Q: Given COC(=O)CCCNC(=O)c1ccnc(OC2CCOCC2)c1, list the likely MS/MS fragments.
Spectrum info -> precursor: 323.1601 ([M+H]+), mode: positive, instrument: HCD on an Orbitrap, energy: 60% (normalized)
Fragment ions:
(122.023, 1000)
(94.028, 556)
(56.049, 87)
(67.054, 83)
(70.028, 52)
(67.017, 51)
(57.070, 44)
(43.018, 43)
(55.054, 37)
(59.049, 35)
(41.038, 33)
(85.064, 25)
